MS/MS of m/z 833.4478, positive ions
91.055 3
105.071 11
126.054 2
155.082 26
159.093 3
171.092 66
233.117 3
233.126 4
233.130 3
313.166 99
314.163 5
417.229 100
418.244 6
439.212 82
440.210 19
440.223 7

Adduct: [2M+H]+
Formula: C25H28N4O2
Diagnostic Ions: 91.055 = benzyl/tropylium
Smiles: CC(c1ccccc1)N1CC(C(=O)N(C)Cc2cnn(Cc3ccccc3)c2)CC1=O
Instrument: Bruker timsTOF Pro 2
Collision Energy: stepped 20/40/60 eV
Ccs: 278.5
